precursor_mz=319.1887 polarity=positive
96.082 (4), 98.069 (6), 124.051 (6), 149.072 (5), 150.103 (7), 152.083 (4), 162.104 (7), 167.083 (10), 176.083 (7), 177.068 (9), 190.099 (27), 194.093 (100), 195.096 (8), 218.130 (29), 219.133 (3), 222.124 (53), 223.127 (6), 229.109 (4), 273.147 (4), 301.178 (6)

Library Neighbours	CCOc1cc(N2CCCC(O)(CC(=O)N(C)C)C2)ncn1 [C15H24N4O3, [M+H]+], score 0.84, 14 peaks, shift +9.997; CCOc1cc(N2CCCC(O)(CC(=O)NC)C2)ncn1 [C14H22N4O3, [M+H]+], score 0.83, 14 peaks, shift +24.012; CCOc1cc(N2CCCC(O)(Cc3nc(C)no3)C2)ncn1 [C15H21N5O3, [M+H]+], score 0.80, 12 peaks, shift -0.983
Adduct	[M+H]+
Formula	C15H22N6O2
Fragments	222.124 C11H16N3O2+, 218.130 C12H16N3O+, 194.093 C9H12N3O2+
Rdbe	8
Smiles	CCOc1cc(N2CCCC(O)(Cc3nncn3C)C2)ncn1
Instrument	Bruker timsTOF Pro 2
Collision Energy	40 eV
